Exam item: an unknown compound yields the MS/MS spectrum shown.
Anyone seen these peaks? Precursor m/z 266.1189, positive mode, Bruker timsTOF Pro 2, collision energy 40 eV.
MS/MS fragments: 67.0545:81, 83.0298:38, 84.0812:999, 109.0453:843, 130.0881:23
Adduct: [M+H]+
Formula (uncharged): C14H16FNO3
Molecular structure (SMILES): O=C(Cc1ccc(F)cc1)NC1(C(=O)O)CCCC1
